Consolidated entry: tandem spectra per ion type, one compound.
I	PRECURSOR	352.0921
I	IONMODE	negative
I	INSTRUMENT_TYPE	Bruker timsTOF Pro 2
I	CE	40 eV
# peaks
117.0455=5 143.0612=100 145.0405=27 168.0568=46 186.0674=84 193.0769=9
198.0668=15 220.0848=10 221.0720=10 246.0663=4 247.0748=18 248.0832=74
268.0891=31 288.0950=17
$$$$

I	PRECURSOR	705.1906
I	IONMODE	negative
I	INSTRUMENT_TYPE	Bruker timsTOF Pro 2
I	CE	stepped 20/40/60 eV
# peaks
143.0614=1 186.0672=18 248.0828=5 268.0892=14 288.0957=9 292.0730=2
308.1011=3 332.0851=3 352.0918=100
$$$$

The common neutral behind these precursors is 353.0994 from 352.0921 as [M-H]-; 353.0989 from 705.1906 as [2M-H]-.
Question: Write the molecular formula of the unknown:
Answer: C16H14F3N3O3
Question: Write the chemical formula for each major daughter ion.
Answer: from the [M-H]- precursor, 268.0891 C15H11FN3O-, 248.0832 C15H10N3O-, 186.0674 C10H8N3O-, 168.0568 C10H6N3-, 143.0612 C9H7N2-
Question: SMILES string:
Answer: c1(C(=O)N2CC(C(=O)O)C(C(F)(F)F)C2)cc(-c2ccccc2)[nH]n1
